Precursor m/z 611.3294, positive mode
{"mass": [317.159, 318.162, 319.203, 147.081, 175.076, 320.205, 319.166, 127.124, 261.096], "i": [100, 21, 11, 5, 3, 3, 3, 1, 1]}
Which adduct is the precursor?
[2M+Na]+
Formula:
C14H22N4O3
Assign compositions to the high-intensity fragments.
317.159 C14H22N4NaO3+
Key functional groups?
amide; methoxy; pyrrolidine; pyrazole
Structure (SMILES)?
C(=O)(c1cnn(C(C)(C)C)c1)N1CC(OC)CC1C(N)=O
Compound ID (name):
(2S,4S)-1-(1-tert-butyl-1H-pyrazole-4-carbonyl)-4-methoxypyrrolidine-2-carboxamide
MS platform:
Bruker timsTOF Pro 2
Which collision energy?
40 eV
CCS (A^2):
254.2
